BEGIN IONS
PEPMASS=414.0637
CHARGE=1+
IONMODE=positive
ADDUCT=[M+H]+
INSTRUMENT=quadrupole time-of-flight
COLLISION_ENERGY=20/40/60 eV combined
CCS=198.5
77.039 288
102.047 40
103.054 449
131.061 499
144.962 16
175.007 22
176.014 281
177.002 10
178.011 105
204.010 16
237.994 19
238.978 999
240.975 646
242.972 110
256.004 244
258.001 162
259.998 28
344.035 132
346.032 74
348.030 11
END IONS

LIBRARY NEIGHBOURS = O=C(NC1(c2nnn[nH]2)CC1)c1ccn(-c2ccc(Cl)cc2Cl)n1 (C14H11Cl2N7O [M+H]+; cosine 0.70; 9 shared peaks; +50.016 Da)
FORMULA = C18H13Cl2N7O
NAME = rel-1-(2,4-dichlorophenyl)-N-[(R)-phenyl(1H-1,2,3,4-tetrazol-5-yl)methyl]-1H-pyrazole-3-carboxamide
SMILES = O=C(NC(c1ccccc1)c1nn[nH]n1)c1ccn(-c2ccc(Cl)cc2Cl)n1
